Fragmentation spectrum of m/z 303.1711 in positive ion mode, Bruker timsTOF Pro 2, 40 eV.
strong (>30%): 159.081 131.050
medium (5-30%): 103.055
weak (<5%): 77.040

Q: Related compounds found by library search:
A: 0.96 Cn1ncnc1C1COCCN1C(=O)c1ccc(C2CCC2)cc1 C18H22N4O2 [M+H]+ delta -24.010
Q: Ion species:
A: [M+H]+
Q: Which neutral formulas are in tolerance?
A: C12H25F3N2OS (-0.5 ppm), C17H22N2O3 (+2.6 ppm), C12H23ClN6O (+5.4 ppm), C12H22F4N2O2 (+6.9 ppm); 21 CHNOPSFCl formulas within 10 ppm
Q: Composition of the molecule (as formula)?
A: C17H22N2O3
Q: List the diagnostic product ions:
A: 77.040 = phenyl
Q: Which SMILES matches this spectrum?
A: CNC(=O)C1CN(C(=O)c2ccc(C3CCC3)cc2)CCO1
Q: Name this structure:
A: 4-(4-cyclobutylbenzoyl)-N-methylmorpholine-2-carboxamide
